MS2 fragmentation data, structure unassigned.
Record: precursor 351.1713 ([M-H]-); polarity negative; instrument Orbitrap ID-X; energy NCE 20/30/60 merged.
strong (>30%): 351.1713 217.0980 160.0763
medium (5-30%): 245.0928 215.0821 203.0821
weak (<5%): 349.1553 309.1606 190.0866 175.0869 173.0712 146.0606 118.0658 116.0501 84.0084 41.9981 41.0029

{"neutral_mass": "352.1787", "precursor_ion": "C21H23N2O3-", "fragments": "245.0928 C13H13N2O3-; 217.0980 C12H13N2O2-; 160.0763 C10H10NO-", "diagnostic_ions": "41.9981 = cyanate", "formula": "C21H24N2O3", "rdbe": "11", "groups": "amide; alcohol; benzene ring", "smiles": "CC(=O)N1CCc2cc(C(=O)NCC(O)c3cc(C)cc(C)c3)ccc21"}
